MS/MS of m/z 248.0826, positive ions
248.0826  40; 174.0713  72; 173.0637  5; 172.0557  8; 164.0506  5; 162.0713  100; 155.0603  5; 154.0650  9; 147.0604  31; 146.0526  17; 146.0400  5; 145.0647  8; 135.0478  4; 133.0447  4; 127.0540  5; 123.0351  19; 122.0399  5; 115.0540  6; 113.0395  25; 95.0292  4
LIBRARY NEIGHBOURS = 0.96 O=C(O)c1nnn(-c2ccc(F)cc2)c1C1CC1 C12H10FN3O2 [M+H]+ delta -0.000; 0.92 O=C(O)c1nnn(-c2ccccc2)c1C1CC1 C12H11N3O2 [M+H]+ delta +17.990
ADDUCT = [M+H]+
NEUTRAL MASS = 247.0757
FORMULA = C12H10FN3O2
GROUPS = carboxylic acid; benzene ring; aryl fluoride
SMILES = O=C(O)c1nnn(-c2cccc(F)c2)c1C1CC1
INSTRUMENT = Orbitrap ID-X
COLLISION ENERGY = NCE 20/30/60 merged
